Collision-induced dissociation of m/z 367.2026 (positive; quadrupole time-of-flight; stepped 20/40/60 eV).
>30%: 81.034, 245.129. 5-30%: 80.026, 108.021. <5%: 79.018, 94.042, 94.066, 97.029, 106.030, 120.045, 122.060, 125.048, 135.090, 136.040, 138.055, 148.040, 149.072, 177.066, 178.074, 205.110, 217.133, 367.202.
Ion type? [M+H]+
Formula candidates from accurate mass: C20H31O4P (-1.8 ppm), C21H31ClO3 (-2.3 ppm), C13H28FN6O3P (+2.4 ppm), C22H26N2O3 (+2.7 ppm), C17H32FO5P (-5.0 ppm); 49 CHNOPSFCl formulas within 10 ppm
What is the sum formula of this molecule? C22H26N2O3
Fragment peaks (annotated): 245.129 C14H17N2O2+, 177.066 C9H9N2O2+, 148.040 C8H6NO2+, 108.021 C6H4O2+, 81.034 C5H5O+, 80.026 C5H4O+
What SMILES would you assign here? Cc1ccc(OCc2ccc(C(=O)N(CCC#N)CC3CCC3)o2)c(C)c1
